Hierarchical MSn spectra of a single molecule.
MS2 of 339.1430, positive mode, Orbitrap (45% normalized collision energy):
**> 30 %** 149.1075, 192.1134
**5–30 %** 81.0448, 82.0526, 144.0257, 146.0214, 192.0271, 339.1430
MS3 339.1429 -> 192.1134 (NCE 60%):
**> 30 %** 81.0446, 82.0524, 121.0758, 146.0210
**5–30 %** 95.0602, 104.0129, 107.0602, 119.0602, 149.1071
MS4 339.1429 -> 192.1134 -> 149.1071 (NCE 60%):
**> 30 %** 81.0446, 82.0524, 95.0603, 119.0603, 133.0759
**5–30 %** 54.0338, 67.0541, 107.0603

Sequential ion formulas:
C16H18F3N4O+ -(C6H4F3N)-> C10H14N3O+ -(CHNO)-> C9H13N2+
Adduct	[M+H]+
Formula	C16H17F3N4O
Smiles	O=C(c1ncccc1C(F)(F)F)N1CCC(Cc2ncc[nH]2)CC1
